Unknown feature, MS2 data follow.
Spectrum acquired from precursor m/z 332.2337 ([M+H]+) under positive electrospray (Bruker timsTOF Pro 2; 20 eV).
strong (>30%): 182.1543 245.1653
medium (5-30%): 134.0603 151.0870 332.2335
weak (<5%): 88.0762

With [M+H]+ as the ion type, we get M = 332.2337 - 1.0073 = 331.2264.
At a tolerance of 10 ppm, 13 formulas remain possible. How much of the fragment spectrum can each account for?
C19H29N3O2 +1.3 ppm, 100%
C9H27F2N9O2 +2.6 ppm, 68%
C14H30ClN7 +3.9 ppm, 72%
C12H26FN9O +6.0 ppm, 97%
The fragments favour C19H29N3O2 (+1.3 ppm; RDBE 7).
Assigned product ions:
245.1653 C15H21N2O+, loss of morpholine (C4H9NO)
182.1543 C11H20NO+, loss of C8H10N2O
151.0870 C8H11N2O+, loss of C11H19NO
134.0603 C8H8NO+, loss of C11H22N2O
Substructure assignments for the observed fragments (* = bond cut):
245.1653 *C1(CNCc2cccc(C(N)=O)c2)CCCCC1
182.1543 *CC1(N2CCOCC2)CCCCC1
151.0870 *NCc1cccc(C(N)=O)c1
134.0603 *Cc1cccc(C(N)=O)c1
The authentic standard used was 3-[({[1-(morpholin-4-yl)cyclohexyl]methyl}amino)methyl]benzamide, C19H29N3O2, SMILES NC(=O)c1cccc(CNCC2(N3CCOCC3)CCCCC2)c1.
